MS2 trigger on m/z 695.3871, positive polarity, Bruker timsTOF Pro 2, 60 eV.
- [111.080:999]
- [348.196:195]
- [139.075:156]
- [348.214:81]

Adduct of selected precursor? [2M+H]+
Formula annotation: C20H26FNO3
Structure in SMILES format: CC1(C(=O)NCC2(c3cccc(F)c3)CCOCC2)CC2CCC1O2
